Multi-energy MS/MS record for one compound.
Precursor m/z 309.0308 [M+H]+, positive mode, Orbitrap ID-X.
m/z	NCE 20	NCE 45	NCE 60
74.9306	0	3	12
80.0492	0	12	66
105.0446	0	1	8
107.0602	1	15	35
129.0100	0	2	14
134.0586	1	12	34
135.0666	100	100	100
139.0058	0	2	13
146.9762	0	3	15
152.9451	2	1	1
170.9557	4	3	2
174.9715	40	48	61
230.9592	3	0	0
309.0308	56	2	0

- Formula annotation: C13H10Cl2N4O
- Output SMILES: Oc1c(Cl)cc(Cl)cc1CNc1ccc2n[nH]nc2c1
